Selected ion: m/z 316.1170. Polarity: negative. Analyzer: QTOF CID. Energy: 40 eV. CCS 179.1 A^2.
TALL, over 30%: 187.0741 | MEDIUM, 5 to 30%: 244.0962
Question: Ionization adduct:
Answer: [M-H]-
Question: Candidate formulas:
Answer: C15H18F3NO3 (+1.3 ppm), C13H15F4N5 (-6.6 ppm), C15H24ClNO2S (+8.4 ppm), C10H19N7O3S (-8.6 ppm); 46 CHNOPSFCl formulas within 10 ppm
Question: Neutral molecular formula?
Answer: C15H18F3NO3
Question: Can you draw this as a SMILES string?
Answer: CN(CCC(=O)O)C(=O)c1ccc(C(C)(C)C(F)(F)F)cc1
